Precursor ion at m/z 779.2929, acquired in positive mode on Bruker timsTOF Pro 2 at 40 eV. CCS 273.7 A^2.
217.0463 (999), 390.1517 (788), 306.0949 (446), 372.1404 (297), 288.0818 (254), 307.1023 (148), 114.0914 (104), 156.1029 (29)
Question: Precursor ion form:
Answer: [2M+H]+
Question: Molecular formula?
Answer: C21H21F2NO4
Question: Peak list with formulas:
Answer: 390.1517 C21H22F2NO4+; 372.1404 C21H20F2NO3+; 288.0818 C19H11FNO+; 114.0914 C6H12NO+
Question: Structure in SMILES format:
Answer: O1CCC(N(CCC(=O)O)C(=O)c2ccc(-c3ccc(F)cc3)cc2F)CC1
